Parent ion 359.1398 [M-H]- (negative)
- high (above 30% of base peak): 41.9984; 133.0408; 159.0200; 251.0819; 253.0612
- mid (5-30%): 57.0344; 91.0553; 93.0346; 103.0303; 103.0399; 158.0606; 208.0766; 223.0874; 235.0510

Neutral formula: C22H20N2O3. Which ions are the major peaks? 251.0819 C15H11N2O2-, 159.0200 C8H3N2O2-, 133.0408 C7H5N2O-. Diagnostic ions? 41.9984 = cyanate. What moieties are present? amide, methoxy, benzene ring. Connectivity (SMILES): COc1ccccc1C(=O)Nc1cccc(NC(=O)c2cccc(C)c2)c1. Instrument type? Orbitrap ID-X. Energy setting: NCE 60.
